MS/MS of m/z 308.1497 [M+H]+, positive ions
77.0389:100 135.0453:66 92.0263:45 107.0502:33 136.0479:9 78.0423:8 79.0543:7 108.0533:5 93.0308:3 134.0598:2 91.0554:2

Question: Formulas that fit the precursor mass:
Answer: C16H21NO5 (+1.5 ppm), C14H23F2NO2S (+2.2 ppm), C17H22FNOS (+5.9 ppm), C9H21F4N5S (-9.6 ppm); 24 CHNOPSFCl formulas within 10 ppm
Question: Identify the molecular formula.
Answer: C16H21NO5
Question: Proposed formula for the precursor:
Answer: C16H22NO5+
Question: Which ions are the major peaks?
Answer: 135.0453 C8H7O2+; 92.0263 C6H4O+; 77.0389 C6H5+
Question: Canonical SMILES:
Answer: COc1ccc(C(=O)N(CCC(=O)O)C2CCOCC2)cc1
Question: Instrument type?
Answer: Bruker timsTOF Pro 2
Question: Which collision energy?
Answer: 60 eV
Question: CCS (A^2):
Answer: 170.5
